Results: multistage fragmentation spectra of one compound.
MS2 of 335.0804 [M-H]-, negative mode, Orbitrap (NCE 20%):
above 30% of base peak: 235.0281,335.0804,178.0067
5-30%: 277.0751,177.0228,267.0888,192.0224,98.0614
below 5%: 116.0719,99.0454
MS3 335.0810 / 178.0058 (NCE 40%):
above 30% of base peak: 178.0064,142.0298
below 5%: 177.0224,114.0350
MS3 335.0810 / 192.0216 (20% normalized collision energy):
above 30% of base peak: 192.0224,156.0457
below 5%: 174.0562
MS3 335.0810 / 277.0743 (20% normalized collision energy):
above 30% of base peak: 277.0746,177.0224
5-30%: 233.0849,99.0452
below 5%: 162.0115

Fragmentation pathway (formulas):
C16H16ClN2O4-, minus C7H11NO3 gives C9H5ClNO-
C16H16ClN2O4-, minus C6H9NO3 gives C10H7ClNO-
C16H16ClN2O4-, minus C2H2O2 gives C14H14ClN2O2-
Formula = C16H17ClN2O4
Smiles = O=C(O)CCCCNC(=O)COc1ccc(Cl)c2cccnc12
